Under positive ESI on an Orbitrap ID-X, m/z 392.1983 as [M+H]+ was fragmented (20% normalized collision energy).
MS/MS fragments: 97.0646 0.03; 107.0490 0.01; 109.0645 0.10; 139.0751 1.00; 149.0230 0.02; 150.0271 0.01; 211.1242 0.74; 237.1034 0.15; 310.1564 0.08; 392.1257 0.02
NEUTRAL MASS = 391.1907
PRECURSOR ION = C20H27FN3O4+
FORMULA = C20H26FN3O4
GROUPS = methoxy, aniline nitrogen, urea, benzene ring, piperazine, furan, aryl fluoride
SMILES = c1cc(C(COC)NC(=O)N2CCN(c3ccc(F)c(OC)c3)CC2)oc1C
